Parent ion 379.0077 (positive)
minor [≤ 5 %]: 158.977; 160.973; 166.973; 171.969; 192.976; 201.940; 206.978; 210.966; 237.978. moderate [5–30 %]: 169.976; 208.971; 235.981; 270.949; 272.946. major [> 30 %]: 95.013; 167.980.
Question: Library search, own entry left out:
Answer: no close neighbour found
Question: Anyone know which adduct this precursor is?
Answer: [M+H]+
Question: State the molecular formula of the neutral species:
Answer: C17H12Cl2N2O2S
Question: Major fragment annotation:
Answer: 270.949 C10H5Cl2N2OS+, 206.978 C9H4ClN2S+, 95.013 C5H3O2+
Question: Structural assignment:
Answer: c1(-c2csc(N(CC=C)C(=O)c3ccco3)n2)ccc(Cl)c(Cl)c1
Question: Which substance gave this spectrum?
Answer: N-[4-(3,4-dichlorophenyl)-1,3-thiazol-2-yl]-N-(prop-2-en-1-yl)furan-2-carboxamide
Question: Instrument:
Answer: Bruker timsTOF Pro 2
Question: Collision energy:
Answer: 60 eV
Question: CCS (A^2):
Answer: 182.8
